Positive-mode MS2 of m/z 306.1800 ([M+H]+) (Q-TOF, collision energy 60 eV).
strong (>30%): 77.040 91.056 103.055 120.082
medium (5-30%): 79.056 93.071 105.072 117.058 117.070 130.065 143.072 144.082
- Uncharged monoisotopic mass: 305.1739
- Any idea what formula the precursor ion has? C16H24N3O3+
- For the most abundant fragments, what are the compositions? 120.082 C8H10N+; 103.055 C8H7+; 91.056 C7H7+
- Suggest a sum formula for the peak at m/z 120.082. C8H10N+
- Which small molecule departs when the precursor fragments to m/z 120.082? C8H14N2O3
- What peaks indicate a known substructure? 91.056 = benzyl/tropylium; 77.040 = phenyl
- Identify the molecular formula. C16H23N3O3
- Sum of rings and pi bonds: 7
- Notes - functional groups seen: amide; tertiary amine; benzene ring; morpholine
- Structure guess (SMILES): CC(=O)NCC(=O)NC(CN1CCOCC1)c1ccccc1
